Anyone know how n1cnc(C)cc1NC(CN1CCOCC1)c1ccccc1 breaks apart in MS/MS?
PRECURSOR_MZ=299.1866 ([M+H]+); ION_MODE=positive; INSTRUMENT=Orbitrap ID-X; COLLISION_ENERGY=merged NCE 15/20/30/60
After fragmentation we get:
(91.0541, 20) "C7H7+" / (103.0542, 8) "C8H7+" / (105.0698, 33) "C8H9+" / (117.0698, 11) "C9H9+" / (144.0808, 9) "C10H10N+" / (190.1226, 100) "C12H16NO+" / (212.1183, 26) "C13H14N3+" / (299.1868, 79) "C17H23N4O+"
